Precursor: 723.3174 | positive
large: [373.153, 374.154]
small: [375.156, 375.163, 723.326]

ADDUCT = [2M+Na]+
NEUTRAL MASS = 350.1630
FORMULA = C21H22N2O3
FRAGMENTS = 373.153 C21H22N2NaO3+
INSTRUMENT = Bruker timsTOF Pro 2
COLLISION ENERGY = 20 eV
CCS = 259.8
